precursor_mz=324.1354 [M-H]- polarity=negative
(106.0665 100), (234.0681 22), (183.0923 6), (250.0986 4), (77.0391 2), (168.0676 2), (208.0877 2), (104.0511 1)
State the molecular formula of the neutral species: C18H19N3O3. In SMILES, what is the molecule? CN(c1ccccc1)c1ccc(C(=O)N2CCCC2C(=O)O)cn1. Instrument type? Bruker timsTOF Pro 2. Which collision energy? 60 eV. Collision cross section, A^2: 252.1.
